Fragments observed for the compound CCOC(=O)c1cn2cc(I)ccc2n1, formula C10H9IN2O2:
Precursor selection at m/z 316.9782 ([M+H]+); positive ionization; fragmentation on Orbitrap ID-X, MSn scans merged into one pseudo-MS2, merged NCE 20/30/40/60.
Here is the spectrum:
89.0259 (10), 116.0368 (25, C7H4N2+), 144.0317 (8, C8H4N2O+), 162.0422 (23, C8H6N2O2+), 242.9413 (12, C7H4IN2+), 270.9362 (9, C8H4IN2O+), 288.9467 (100, C8H6IN2O2+), 316.9779 (34, C10H10IN2O2+)
